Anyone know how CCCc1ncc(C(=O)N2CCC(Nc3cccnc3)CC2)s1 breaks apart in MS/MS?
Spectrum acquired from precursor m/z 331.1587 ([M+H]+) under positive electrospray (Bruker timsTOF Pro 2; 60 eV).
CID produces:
# SMALL
95.0605
# MEDIUM
154.0325, 83.9902
# LARGE
126.0376
CCS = 185.0
